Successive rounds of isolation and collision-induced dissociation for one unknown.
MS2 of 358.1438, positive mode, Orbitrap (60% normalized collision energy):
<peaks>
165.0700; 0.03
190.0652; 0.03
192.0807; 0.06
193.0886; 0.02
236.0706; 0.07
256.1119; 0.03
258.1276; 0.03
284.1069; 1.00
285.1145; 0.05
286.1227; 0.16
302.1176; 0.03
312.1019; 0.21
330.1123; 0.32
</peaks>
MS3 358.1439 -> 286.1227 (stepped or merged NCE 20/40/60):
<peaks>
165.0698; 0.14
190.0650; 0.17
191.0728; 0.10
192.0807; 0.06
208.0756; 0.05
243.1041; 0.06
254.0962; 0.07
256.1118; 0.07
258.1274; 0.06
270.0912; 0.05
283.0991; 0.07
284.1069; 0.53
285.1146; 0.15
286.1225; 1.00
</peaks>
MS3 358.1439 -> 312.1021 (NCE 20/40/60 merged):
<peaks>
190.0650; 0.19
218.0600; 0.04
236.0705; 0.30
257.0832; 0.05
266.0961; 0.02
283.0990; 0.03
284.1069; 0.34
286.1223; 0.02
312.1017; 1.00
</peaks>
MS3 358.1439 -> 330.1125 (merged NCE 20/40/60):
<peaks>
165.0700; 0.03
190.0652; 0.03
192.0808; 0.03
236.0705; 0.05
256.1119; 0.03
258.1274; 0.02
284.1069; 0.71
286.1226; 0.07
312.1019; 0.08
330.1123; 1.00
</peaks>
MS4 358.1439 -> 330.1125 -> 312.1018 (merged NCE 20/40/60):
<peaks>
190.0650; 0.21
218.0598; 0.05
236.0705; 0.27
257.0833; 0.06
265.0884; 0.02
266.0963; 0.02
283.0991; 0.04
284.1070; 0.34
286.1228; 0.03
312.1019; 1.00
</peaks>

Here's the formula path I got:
C23H20NO3+ -(C3H4O2)-> C20H16NO+
C23H20NO3+ -(C2H6O)-> C21H14NO2+
C23H20NO3+ -(C2H4)-> C21H16NO3+ -(H2O)-> C21H14NO2+
{"adduct": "[M+H]+", "formula": "C23H19NO3", "smiles": "CCOC(=O)Cc1cc(-c2ccccc2O)nc2ccc3ccccc3c12"}
